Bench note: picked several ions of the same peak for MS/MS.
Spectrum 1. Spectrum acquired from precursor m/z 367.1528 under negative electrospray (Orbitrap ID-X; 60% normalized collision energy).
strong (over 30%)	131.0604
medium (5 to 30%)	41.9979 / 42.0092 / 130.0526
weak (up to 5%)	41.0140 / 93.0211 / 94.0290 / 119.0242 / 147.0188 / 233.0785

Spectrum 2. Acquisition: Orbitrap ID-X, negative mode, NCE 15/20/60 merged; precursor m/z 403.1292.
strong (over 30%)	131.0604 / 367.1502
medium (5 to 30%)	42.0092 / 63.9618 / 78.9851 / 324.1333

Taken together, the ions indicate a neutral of 368.1601 from 367.1528 as [M-H]-, 368.1598 from 403.1292 as [M+Cl]-.
Question: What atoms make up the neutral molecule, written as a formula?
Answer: C18H20N6O3
Question: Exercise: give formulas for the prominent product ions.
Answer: from the [M-H]- precursor, 41.9979 CNO-
Question: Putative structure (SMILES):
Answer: COCCOc1cc(C(=O)NCc2nnnn2-c2ccc(C)cc2)ccn1
